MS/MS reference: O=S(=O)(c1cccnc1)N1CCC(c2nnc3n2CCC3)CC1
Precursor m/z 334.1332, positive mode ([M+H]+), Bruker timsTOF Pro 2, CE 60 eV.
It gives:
major, 30-100%: [136.0874]
moderate, 5-30%: [150.1030,108.0562,123.0798,110.0718]
minor, 0-5%: [191.1297,82.0658]
CCS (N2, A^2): 175.8
